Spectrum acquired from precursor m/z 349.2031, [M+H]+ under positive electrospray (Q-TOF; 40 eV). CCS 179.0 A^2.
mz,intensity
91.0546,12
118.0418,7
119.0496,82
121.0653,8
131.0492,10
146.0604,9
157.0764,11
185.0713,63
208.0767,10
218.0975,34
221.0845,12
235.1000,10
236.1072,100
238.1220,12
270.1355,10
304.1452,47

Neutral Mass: 348.1950
Diagnostic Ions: 91.0546 = benzyl/tropylium
Formula: C21H24N4O
Rdbe: 12
Smiles: c1nccn1Cc1cccc(C(=O)Nc2ccc(CCN(C)C)cc2)c1
